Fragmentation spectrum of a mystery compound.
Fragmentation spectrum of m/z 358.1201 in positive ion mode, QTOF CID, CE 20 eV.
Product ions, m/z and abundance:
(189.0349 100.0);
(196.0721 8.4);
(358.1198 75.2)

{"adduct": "[M+H]+", "formula": "C18H16FN3O4", "smiles": "C1CN(C(=O)c2ccc(-c3ccccc3F)o2)CCC12NC(=O)NC2=O"}
